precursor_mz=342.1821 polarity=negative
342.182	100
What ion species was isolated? [M-H]-
Composition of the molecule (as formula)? C19H25N3O3
Which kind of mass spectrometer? Orbitrap ID-X
CE: 20% (normalized)
